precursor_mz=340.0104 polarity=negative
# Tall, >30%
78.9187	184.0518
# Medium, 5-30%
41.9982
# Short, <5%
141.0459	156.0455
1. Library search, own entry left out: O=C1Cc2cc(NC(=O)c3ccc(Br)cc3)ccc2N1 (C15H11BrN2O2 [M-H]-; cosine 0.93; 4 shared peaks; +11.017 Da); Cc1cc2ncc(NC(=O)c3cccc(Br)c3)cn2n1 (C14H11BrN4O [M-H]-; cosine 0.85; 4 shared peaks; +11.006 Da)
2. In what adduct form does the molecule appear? [M-H]-
3. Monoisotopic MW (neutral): 341.0164
4. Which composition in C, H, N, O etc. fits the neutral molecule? C16H12BrN3O
5. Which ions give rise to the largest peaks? 184.0518 C10H6N3O-, 78.9187 Br-, 41.9982 CNO-
6. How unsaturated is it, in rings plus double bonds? 12
7. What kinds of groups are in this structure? amide; benzene ring; pyrazole; aryl bromide
8. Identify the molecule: 4-bromo-N-[4-(1H-pyrazol-3-yl)phenyl]benzamide
9. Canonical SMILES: O=C(Nc1ccc(-c2ccn[nH]2)cc1)c1ccc(Br)cc1
10. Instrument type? Orbitrap ID-X
11. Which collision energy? 60% (normalized)
